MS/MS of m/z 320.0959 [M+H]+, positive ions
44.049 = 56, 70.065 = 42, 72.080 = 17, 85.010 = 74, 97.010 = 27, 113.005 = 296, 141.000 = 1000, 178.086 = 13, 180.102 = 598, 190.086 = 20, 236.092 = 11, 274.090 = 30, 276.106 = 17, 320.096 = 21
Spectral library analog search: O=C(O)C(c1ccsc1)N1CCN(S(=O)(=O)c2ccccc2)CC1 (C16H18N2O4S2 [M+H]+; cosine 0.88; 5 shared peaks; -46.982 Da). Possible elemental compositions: C9H14F5N5S (-1.2 ppm), C8H19ClFN5O3S (+1.6 ppm), C14H11F2N5O2 (+1.7 ppm), C10H16F3NO7 (+2.3 ppm), C16H17NO4S (+2.5 ppm); 25 CHNOPSFCl formulas within 5 ppm. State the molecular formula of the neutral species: C16H17NO4S. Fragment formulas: 180.102 C10H14NO2+; 141.000 C6H5O2S+; 113.005 C5H5OS+. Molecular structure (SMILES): CN(CC1COc2ccccc2O1)C(C(=O)O)c1ccsc1. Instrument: Orbitrap ID-X. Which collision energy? 30% (normalized).
